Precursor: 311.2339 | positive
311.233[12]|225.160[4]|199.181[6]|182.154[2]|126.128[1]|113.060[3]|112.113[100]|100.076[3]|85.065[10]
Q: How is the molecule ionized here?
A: [M+H]+
Q: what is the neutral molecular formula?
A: C17H30N2O3
Q: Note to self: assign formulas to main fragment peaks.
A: 199.181 C11H23N2O+; 112.113 C7H14N+; 85.065 C5H9O+
Q: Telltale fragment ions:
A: 100.076 = methylene-morpholinium
Q: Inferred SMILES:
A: O=C(C1CCCOC1)N1CCC(CCN2CCOCC2)CC1
Q: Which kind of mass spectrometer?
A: Bruker timsTOF Pro 2
Q: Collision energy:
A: 40 eV
Q: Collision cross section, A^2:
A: 167.3
